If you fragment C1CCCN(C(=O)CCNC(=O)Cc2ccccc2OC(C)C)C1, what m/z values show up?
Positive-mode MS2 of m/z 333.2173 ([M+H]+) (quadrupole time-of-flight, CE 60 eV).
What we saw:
mass;Abundance
69.0702;0.08
72.0448;0.05
77.0389;0.33
79.0545;0.81
84.0813;0.05
86.0968;0.51
91.0547;0.06
107.0499;1.00
112.0766;0.24
128.1083;0.06
135.0450;0.53
140.1078;0.44
